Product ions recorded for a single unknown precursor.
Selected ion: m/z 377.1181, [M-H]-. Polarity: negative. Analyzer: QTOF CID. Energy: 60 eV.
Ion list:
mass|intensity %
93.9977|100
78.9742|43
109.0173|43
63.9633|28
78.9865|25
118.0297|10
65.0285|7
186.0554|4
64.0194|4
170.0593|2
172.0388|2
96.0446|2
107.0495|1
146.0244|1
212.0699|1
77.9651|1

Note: [M-H]- assumed; M = 377.1181 + 1.0073 = 378.1254 Da.
132 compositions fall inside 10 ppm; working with C18H22N2O5S (+1.1 ppm; RDBE 9).
What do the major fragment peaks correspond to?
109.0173 C5H3NO2-, loss of C13H18NO3S
93.9977 CH4NO2S-, loss of C17H17NO3
78.9865 CH3O2S-, loss of C17H18N2O3
78.9742 HNO2S-, loss of C18H20NO3
63.9633 O2S-, loss of C18H21N2O3
Substructures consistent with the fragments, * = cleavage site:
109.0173 *NC(=O)c1ccc(*)o1
93.9977 *NS(C)(=O)=O
78.9865 *S(C)(=O)=O
78.9742 *NS(*)(=O)=O
Solution: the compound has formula C18H22N2O5S and SMILES COc1ccc(C(NC(=O)c2ccc(CNS(C)(=O)=O)o2)C2CC2)cc1.
